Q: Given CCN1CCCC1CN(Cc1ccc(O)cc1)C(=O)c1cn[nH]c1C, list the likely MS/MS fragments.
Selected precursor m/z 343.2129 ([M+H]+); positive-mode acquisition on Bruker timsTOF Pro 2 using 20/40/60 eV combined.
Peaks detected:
237.1715	100	C12H21N4O+
107.0496	100	C7H7O+
343.2136	98	C19H27N4O2+
112.1126	88	C7H14N+
109.0400	41	C5H5N2O+
84.0808	18	C5H10N+
77.0386	14	C6H5+
129.1389	5	C7H17N2+
155.1184	4	C8H15N2O+
98.0968	3	C6H12N+
79.0543	3	C6H7+
CCS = 183.1
